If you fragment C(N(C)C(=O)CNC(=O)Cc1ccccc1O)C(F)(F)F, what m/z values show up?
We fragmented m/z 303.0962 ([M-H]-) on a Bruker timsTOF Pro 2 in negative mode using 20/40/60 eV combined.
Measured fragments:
133.0299 (999, C8H5O2-), 129.0471 (840, C5H6FN2O-), 109.0413 (89), 114.0239 (86), 113.0158 (51), 81.0467 (41), 107.0510 (33), 77.0403 (29), 105.0353 (20)
CCS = 158.2
